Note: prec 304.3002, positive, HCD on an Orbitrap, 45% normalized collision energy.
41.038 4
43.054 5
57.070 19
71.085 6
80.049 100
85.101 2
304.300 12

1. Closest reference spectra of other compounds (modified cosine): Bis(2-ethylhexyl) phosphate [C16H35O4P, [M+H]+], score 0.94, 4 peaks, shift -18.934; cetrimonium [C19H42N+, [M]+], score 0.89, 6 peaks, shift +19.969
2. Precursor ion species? [M]+
3. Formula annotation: C21H38N+
4. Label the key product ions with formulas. 80.049 C5H6N+; 71.085 C5H11+; 57.070 C4H9+; 43.054 C3H7+; 41.038 C3H5+
5. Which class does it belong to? Organoheterocyclic compounds > Pyridines and derivatives > Pyridinium derivatives
6. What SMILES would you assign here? CCCCCCCCCCCCCCCC[n+]1ccccc1
7. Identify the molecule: Cetylpyridinium
